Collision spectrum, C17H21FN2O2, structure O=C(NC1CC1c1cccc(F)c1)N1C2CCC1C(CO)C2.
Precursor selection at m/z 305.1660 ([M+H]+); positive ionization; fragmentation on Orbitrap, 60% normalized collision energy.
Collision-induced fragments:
[67.0540; 100 / 93.0696; 57 / 91.0539; 42 / 95.0488; 29 / 109.0445; 12 / 81.0696; 10 / 82.0648; 10 / 128.1067; 8]
